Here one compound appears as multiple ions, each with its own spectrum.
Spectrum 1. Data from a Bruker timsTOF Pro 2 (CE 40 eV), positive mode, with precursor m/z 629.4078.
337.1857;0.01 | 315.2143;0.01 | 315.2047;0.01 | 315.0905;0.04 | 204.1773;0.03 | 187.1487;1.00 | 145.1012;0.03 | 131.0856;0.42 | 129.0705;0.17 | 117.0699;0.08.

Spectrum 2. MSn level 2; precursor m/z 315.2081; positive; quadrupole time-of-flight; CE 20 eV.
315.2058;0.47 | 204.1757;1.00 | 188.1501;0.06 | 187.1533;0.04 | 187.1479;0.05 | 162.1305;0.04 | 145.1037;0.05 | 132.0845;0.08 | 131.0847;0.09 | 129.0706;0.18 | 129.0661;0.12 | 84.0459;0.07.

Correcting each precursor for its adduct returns 314.2003 from 629.4078 as [2M+H]+, 314.2008 from 315.2081 as [M+H]+.
- Which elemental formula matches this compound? C19H26N2O2
- Top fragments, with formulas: from the [M+H]+ precursor, 204.1757 C14H22N+; 131.0847 C10H11+; 129.0706 C10H9+; 129.0661 C5H9N2O2+; 84.0459 C4H6NO+
- Structure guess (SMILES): CC(C)Cc1ccc(C(NC(=O)C2CCC(=O)N2)C2CC2)cc1
